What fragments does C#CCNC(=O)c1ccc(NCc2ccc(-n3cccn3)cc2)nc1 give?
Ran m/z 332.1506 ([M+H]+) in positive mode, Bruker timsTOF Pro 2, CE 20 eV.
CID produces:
dominant: m/z 157.077 277.109
intermediate: m/z 145.077 188.083 332.152
